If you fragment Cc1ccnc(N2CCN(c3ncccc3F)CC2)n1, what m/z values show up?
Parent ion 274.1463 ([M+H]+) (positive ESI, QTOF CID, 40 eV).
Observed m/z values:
M/Z & RelativeIntensity \\
93.0460 & 11 \\
94.0656 & 6 \\
95.0616 & 3 \\
96.0251 & 10 \\
109.0767 & 7 \\
112.0563 & 13 \\
113.0526 & 8 \\
119.0613 & 10 \\
136.0878 & 75 \\
137.0517 & 5 \\
139.0672 & 100 \\
162.1035 & 7 \\
